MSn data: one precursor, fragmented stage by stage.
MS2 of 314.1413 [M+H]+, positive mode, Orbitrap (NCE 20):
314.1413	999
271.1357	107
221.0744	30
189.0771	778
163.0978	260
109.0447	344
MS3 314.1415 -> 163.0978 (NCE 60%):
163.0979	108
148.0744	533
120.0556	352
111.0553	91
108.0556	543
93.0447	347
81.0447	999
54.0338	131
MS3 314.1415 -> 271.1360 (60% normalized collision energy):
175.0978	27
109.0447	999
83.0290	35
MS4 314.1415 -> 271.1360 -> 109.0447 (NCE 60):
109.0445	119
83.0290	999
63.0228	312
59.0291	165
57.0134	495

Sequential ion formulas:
C16H17FN5O+ -(C8H6FNO)-> C8H11N4+
C16H17FN5O+ -(CHNO)-> C15H16FN4+ -(C8H10N4)-> C7H6F+
Deduce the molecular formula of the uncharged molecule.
C16H16FN5O
Name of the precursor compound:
3-{2-ETHYL-[1,2,4]TRIAZOLO[1,5-A]PYRIDIN-8-YL}-1-[(4-FLUOROPHENYL)METHYL]UREA
Resolved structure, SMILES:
CCc1nc2c(NC(=O)NCc3ccc(F)cc3)cccn2n1
